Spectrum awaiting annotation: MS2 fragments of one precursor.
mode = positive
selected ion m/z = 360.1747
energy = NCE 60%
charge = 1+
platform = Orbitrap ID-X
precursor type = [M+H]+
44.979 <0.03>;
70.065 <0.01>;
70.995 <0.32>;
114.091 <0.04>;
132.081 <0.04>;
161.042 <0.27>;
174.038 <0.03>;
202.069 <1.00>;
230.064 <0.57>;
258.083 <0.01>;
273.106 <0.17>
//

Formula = C19H25N3O2S
Smiles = CCc1ccc(-c2nc(C)c(C(=O)NCCN3CCOCC3)s2)cc1
